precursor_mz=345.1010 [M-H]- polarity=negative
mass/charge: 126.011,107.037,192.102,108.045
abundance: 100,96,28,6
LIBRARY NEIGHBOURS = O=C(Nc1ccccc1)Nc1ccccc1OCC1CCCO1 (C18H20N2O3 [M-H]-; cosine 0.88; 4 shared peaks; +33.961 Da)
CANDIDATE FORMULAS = C18H19ClN2O3 (-0.4 ppm), C15H22O7S (-1.0 ppm), C19H14F4N2 (-3.0 ppm), C10H16FN8O3P (+4.6 ppm); 41 CHNOPSFCl formulas within 5 ppm
FORMULA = C18H19ClN2O3
GROUPS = urea; benzene ring; aryl chloride
SMILES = O=C(Nc1ccc(Cl)cc1)Nc1cccc(OCC2CCCO2)c1
INSTRUMENT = Orbitrap ID-X
COLLISION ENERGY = NCE 60
